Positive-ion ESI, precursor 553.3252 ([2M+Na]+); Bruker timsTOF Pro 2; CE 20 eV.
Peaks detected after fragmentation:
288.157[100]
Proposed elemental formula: C15H23NO3
Assigned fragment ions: 288.157 C15H23NNaO3+
